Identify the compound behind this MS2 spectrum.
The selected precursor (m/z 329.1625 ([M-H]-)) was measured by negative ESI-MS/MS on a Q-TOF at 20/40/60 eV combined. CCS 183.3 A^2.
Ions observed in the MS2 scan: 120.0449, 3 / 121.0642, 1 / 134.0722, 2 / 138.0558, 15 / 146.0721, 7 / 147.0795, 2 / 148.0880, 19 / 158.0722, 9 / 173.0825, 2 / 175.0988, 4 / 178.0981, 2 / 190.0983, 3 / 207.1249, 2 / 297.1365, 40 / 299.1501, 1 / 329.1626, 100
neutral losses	CH4O (methanol) to 297.1365
formula	C17H22N4O3
rdbe	9
groups	amide, methoxy, pyrrolidine, furan
smiles	c1(CC)occc1C(=O)N1CC(OC)CC1c1nc(C2CC2)n[nH]1
